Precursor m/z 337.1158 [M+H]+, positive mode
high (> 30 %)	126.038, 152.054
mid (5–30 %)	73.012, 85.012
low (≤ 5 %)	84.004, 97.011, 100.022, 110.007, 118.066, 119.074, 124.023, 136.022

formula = C15H20N4OS2
fragments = 152.054 C8H10NS+, 126.038 C6H8NS+, 124.023 C6H6NS+
name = 1-[1-(2-cyclopropyl-1,3-thiazol-4-yl)ethyl]-3-[1-(5-methyl-1,3-thiazol-2-yl)ethyl]urea
smiles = Cc1cnc(C(C)NC(=O)NC(C)c2csc(C3CC3)n2)s1
instrument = Bruker timsTOF Pro 2
collision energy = 60 eV
ccs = 178.6
